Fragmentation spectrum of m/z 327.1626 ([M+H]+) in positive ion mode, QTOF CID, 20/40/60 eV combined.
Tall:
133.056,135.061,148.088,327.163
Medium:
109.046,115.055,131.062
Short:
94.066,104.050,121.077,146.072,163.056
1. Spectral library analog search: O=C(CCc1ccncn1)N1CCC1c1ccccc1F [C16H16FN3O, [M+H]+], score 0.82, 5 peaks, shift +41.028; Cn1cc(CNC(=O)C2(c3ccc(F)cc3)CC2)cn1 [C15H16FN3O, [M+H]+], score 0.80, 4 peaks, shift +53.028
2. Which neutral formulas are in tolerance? C17H26O4S (+0.4 ppm), C14H27FO5S (-3.1 ppm), C18H19FN4O (+3.2 ppm), C14H28Cl2N2O2 (+7.8 ppm); 40 CHNOPSFCl formulas within 10 ppm
3. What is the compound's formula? C18H19FN4O
4. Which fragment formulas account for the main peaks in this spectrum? 135.061 C9H8F+; 109.046 C7H6F+
5. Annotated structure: Nc1ccc(C2CCCN2C(=O)C2(c3ccccc3F)CC2)nn1
